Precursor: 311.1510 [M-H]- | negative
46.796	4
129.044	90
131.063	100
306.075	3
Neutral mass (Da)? 312.1586
Molecular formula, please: C17H20N4O2
Identify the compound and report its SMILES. CCC(NC(=O)Cc1c[nH]c2ncccc12)c1c(C)noc1C
Which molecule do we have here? N-[1-(3,5-dimethyl-1,2-oxazol-4-yl)propyl]-2-{1H-pyrrolo[2,3-b]pyridin-3-yl}acetamide
Which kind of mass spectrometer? Bruker timsTOF Pro 2
Which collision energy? 60 eV
CCS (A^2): 198.8
